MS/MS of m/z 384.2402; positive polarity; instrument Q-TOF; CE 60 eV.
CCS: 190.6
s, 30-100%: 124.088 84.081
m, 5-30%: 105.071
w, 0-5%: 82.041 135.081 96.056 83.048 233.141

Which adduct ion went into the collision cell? [M+H]+
Precursor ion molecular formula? C21H30N5O2+
Top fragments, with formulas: 135.081 C9H11O+; 124.088 C6H10N3+; 105.071 C8H9+; 84.081 C5H10N+; 82.041 C3H4N3+
Diagnostic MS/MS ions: 84.081 = tetrahydropyridinium (piperidine type)
Formula: C21H29N5O2
What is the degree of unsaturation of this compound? 10
Output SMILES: C1(c2nnc3n2CCCC3)CCCCN1C(=O)NCc1ccc(C)cc1OC
